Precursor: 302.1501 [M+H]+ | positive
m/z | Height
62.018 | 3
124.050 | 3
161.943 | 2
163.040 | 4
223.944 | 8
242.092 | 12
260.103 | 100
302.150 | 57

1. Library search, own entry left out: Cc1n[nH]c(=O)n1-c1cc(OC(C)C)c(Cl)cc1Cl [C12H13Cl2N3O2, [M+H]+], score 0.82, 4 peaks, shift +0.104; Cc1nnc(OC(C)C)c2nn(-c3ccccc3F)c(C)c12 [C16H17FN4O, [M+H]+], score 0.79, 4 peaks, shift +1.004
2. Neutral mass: 301.1426
3. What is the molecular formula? C16H19N3O3
4. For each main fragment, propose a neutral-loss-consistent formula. 260.103 C13H14N3O3+; 242.092 C13H12N3O2+; 163.040 C9H7O3+
5. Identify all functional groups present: amide, benzene ring, pyrazole
6. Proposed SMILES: Cc1cc(NC(=O)c2ccc3c(c2)OCCO3)n(C(C)C)n1
7. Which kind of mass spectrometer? Orbitrap ID-X
8. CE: 20% (normalized)
